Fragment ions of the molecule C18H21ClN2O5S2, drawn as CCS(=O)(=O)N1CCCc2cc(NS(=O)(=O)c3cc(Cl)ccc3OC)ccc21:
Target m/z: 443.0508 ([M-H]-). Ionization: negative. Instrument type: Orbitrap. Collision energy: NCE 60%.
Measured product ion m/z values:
63.962 100 O2S-
64.970 6 HO2S-
93.001 100 C2H5O2S-
140.003 4
141.982 4
144.069 17 C9H8N2-
145.076 22 C9H9N2-
253.053 3
269.048 21
270.056 21
349.041 19 C16H14ClN2O3S-
